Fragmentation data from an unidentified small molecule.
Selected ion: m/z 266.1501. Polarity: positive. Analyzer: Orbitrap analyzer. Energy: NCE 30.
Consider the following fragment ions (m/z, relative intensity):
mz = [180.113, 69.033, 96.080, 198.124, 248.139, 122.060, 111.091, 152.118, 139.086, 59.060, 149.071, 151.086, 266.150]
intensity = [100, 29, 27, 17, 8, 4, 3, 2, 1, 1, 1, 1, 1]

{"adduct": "[M+H]+", "formula": "C13H19N3O3", "smiles": "Cc1noc(CC2(O)CCCN(C(=O)C3CC3)C2)n1"}
